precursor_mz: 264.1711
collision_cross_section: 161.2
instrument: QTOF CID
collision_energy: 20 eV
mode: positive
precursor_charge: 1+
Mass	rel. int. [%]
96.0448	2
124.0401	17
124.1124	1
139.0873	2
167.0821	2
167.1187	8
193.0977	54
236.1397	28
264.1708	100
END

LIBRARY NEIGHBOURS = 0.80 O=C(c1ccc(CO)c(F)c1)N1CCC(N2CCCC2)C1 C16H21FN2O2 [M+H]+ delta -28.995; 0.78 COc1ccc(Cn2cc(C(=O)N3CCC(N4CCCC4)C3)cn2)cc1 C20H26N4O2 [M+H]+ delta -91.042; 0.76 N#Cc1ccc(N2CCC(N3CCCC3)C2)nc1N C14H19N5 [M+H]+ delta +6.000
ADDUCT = [M+H]+
FORMULA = C14H21N3O2
FRAGMENTS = 236.1397 C12H18N3O2+; 193.0977 C10H13N2O2+; 167.1187 C9H15N2O+; 124.0401 C6H6NO2+
SMILES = Cc1nc(C)c(C(=O)N2CCC(N3CCCC3)C2)o1
